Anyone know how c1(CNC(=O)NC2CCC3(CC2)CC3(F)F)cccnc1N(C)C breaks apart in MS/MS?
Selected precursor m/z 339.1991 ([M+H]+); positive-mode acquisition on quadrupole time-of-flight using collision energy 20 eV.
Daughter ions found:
123.0920: 62 <C7H11N2+>, 135.0921: 73 <C8H11N2+>, 178.0979: 100 <C9H12N3O+>, 339.1994: 66 <C17H25F2N4O+>.
Ion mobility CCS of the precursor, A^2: 186.4
